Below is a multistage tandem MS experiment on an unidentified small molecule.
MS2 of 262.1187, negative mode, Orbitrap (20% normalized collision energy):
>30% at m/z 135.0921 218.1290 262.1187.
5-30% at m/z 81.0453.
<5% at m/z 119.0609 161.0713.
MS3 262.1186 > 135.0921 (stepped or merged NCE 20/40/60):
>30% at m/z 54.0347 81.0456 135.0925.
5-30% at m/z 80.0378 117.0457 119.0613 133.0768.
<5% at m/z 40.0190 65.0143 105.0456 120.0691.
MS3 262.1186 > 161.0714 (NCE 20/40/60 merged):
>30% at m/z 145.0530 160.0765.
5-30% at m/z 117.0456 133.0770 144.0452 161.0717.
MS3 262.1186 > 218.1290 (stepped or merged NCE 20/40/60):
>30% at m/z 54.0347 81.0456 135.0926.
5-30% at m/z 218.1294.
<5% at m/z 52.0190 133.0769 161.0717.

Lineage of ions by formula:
C13H16N3O3- -(C5H5NO3)-> C8H11N2-
C13H16N3O3- -(C4H7NO2)-> C9H9N2O-
C13H16N3O3- -(CO2)-> C12H16N3O-
Q: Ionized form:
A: [M-H]-
Q: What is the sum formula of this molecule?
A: C13H17N3O3
Q: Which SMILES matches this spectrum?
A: Cn1nccc1C1C(C(=O)O)CCC(=O)N1C1CC1
Q: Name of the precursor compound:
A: 1-cyclopropyl-2-(1-methyl-1H-pyrazol-5-yl)-6-oxopiperidine-3-carboxylic acid
